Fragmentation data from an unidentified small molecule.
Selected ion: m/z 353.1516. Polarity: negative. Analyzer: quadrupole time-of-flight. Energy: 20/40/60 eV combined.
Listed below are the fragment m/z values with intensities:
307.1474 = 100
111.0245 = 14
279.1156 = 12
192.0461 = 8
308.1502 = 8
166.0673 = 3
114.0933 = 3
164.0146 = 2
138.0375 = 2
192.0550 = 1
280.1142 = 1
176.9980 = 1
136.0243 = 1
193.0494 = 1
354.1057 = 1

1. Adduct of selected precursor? [M+HCOO]-
2. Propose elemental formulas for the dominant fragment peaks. 307.1474 C16H20FN2O3-, 279.1156 C14H16FN2O3-, 192.0461 C10H7FNO2-, 166.0673 C9H9FNO-, 114.0933 C6H12NO-, 111.0245 C9H3-
3. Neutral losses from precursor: CH2O2 (formic acid from the adduct) to 307.1474; C3H6O2 (C3H6O2 (methyl acetate or propionic acid)) to 279.1156
4. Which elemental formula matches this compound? C16H21FN2O3
5. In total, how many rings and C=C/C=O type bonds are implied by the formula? 7
6. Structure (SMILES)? CC1CN(C(=O)NC2CCOc3ccc(F)cc32)C(C)CO1
